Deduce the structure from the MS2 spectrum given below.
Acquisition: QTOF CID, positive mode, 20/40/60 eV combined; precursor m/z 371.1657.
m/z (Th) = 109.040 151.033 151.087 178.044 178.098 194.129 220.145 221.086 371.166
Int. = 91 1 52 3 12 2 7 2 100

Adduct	[M+H]+
Formula	C18H22N6OS
Smiles	n1(C(C)C)nc(C(=O)N2CCN(c3ncnc4ccsc34)CC2)cc1C
